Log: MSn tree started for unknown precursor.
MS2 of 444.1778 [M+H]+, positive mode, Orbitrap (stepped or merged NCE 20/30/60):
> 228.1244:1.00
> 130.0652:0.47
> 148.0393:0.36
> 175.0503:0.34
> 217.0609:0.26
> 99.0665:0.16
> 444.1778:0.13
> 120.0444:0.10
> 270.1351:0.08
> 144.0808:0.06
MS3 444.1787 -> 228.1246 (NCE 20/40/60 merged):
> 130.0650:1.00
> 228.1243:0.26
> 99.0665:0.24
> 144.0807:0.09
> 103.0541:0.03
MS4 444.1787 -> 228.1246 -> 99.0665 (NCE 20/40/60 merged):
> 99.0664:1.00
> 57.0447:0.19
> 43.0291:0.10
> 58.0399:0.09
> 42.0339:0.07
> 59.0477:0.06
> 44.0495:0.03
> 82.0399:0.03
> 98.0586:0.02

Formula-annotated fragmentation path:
C23H22N7O3+ -(C11H8N2O3)-> C12H14N5+ -(C9H7N)-> C3H7N4+
1. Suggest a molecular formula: C23H21N7O3
2. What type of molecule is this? Organoheterocyclic compounds > Benzodiazepines
3. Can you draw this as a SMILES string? O=C(CC1NC(=O)c2ccccc2NC1=O)Nc1n[nH]c(CCc2c[nH]c3ccccc23)n1
